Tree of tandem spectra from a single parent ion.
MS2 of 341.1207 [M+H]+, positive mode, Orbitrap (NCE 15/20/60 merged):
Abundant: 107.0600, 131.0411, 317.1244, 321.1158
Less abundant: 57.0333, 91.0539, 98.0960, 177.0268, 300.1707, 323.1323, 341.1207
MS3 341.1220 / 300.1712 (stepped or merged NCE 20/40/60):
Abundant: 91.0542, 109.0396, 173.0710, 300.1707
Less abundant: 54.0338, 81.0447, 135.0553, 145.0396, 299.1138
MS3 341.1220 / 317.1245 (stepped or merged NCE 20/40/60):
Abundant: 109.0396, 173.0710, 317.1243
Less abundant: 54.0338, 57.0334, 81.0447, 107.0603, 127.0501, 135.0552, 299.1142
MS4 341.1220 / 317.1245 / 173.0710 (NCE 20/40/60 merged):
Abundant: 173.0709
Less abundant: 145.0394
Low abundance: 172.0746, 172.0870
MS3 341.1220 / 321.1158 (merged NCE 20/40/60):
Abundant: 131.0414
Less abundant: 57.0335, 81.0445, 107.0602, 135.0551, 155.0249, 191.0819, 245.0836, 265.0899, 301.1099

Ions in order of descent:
C15H16F3N4O2+, minus FH gives C15H15F2N4O2+
Question: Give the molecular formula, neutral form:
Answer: C15H15F3N4O2
Question: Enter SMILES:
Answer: CCC(=O)Nc1ccc(NC(=O)c2cc(C(F)(F)F)nn2C)cc1
